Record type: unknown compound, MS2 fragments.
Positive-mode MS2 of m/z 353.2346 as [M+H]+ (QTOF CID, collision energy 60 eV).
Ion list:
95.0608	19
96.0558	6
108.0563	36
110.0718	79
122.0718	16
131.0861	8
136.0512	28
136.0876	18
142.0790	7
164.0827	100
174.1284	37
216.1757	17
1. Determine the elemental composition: C21H28N4O
2. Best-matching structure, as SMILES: Cn1cc(N2CCC(N3CCc4ccc(C(C)(C)C)cc4C3)C2=O)cn1
